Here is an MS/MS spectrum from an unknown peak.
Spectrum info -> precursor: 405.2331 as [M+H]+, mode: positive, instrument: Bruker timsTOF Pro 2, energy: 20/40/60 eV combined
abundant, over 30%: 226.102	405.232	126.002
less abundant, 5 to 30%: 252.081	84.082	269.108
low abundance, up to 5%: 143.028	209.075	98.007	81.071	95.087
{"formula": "C21H32N4O2S", "smiles": "Cc1ncsc1C(=O)NC1CCN(C(=O)NC2CCC3CCCCC3C2)CC1"}
